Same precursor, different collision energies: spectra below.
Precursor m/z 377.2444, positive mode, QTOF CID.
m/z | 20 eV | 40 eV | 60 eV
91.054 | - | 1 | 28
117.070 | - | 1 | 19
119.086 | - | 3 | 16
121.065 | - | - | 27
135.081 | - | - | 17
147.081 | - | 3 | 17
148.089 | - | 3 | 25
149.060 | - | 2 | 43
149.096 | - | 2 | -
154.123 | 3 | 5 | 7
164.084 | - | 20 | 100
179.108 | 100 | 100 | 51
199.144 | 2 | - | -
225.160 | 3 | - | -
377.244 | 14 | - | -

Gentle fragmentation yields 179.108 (C11H15O2+) as the main ion, while stronger fragmentation makes 164.084 (C10H12O2+) the main ion.
Adduct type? [M+H]+. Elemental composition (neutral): C21H32N2O4. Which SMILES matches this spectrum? COc1cc(C)c(C(C)NC(=O)CN2CCOC3(CCCC3)C2)cc1OC.
